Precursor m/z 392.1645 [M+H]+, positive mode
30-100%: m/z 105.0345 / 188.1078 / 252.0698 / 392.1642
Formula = C19H25N3O4S
Fragments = 252.0698 C12H14NO3S+; 188.1078 C12H14NO+; 105.0345 C7H5O+
Smiles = O=C(c1ccccc1)N1CCCC(S(=O)(=O)NCc2cc(C(C)C)no2)C1
Instrument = Bruker timsTOF Pro 2
Collision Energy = 20 eV
Ccs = 185.8
